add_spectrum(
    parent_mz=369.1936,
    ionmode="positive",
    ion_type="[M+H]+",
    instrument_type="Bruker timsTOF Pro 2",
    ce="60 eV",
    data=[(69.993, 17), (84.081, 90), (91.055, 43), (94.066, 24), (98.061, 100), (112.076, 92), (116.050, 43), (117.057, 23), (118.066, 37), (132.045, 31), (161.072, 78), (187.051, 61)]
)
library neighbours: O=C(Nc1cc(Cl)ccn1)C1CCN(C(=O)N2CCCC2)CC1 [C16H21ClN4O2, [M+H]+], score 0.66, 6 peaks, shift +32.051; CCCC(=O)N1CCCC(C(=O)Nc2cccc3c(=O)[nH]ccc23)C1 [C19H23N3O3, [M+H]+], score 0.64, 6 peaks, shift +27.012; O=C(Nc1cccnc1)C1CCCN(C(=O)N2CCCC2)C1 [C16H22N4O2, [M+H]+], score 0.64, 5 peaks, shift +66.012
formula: C20H24N4O3
fragments: 187.051 C10H7N2O2+; 161.072 C9H9N2O+; 112.076 C6H10NO+; 98.061 C5H8NO+; 84.081 C5H10N+
name: N-(4-phenyl-1,3-oxazol-2-yl)-1-(pyrrolidine-1-carbonyl)piperidine-4-carboxamide
smiles: O=C(Nc1nc(-c2ccccc2)co1)C1CCN(C(=O)N2CCCC2)CC1
